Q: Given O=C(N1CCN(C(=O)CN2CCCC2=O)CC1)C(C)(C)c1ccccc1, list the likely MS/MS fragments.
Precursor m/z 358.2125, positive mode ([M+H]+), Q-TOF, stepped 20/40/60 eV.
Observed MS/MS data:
98.0602	100
119.0858	98
212.1398	77
126.0553	64
91.0543	63
358.2132	22
87.0914	11
70.0648	10
233.1648	5
69.0332	3
79.0541	2
